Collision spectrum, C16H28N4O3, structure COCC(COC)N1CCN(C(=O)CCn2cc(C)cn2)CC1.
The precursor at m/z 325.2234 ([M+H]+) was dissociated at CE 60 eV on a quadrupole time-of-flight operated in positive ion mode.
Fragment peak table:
mz|Rel. Int. [%]|Ion
82.065|13|C5H8N+
83.061|100|C4H7N2+
95.061|8|C5H7N2+
96.082|4|C6H10N+
97.077|4|C5H9N2+
98.061|13|C5H8NO+
98.085|4|C5H10N2+
99.092|47|C5H11N2+
124.077|12|C7H10NO+
125.108|7|C7H13N2+
137.073|3|C7H9N2O+
153.103|7|C8H13N2O+
